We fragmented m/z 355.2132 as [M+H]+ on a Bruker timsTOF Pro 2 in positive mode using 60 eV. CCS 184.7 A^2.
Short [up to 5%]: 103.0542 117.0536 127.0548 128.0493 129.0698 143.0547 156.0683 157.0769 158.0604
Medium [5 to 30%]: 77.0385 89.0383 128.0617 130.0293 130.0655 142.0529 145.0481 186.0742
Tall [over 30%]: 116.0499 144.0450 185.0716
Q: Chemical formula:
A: C20H26N4O2
Q: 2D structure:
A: CC1C(N2CCOCC2)CCN1C(=O)c1cn(C)nc1-c1ccccc1
Q: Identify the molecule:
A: 4-[(2R,3R)-2-methyl-1-(1-methyl-3-phenyl-1H-pyrazole-4-carbonyl)pyrrolidin-3-yl]morpholine
